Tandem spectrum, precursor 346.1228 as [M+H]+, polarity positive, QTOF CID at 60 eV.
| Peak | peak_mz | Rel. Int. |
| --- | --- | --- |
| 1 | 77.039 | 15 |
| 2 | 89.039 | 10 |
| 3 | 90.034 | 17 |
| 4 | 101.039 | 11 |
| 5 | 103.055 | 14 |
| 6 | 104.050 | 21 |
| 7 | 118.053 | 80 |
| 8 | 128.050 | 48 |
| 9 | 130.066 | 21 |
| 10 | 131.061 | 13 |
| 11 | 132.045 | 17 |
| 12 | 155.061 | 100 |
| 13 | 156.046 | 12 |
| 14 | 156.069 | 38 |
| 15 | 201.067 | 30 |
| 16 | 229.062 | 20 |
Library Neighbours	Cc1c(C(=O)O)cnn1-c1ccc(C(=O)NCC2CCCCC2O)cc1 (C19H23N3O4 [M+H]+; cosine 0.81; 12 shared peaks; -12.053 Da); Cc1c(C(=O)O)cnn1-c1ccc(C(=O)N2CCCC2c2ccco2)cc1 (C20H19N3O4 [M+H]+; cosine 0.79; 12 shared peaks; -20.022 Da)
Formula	C17H19N3O3S
Precursor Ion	C17H20N3O3S+
Fragments	201.067 C11H9N2O2+; 155.061 C10H7N2+; 130.066 C9H8N+; 128.050 C9H6N+; 104.050 C7H6N+
Rdbe	10
Groups	carboxylic acid, amide, thioether, benzene ring, pyrazole
Smiles	Cc1c(C(=O)O)cnn1-c1ccc(C(=O)N2CCSC(C)C2)cc1
